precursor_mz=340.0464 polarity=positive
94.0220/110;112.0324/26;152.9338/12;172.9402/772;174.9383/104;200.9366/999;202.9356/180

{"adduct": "[M+H]+", "neutral_mass": "339.0383", "formula": "C14H15BrFN3O", "fragments": "200.9366 C7H3BrFO+, 172.9402 C6H3BrF+, 94.0220 C6H3F+", "smiles": "CC(CNC(=O)c1cc(F)ccc1Br)Cn1ccnc1", "instrument": "Bruker timsTOF Pro 2", "collision_energy": "60 eV", "ccs": "168.0"}
